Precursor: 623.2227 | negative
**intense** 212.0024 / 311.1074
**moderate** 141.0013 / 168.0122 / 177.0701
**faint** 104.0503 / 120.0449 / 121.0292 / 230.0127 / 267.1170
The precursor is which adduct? [2M-H]-. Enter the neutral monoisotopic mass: 312.1144. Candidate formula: C14H20N2O4S. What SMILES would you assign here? c1(CNS(=O)(=O)N(CC)CC2CC2)cccc(C(=O)O)c1. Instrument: Bruker timsTOF Pro 2. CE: 20/40/60 eV combined. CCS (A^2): 235.1.
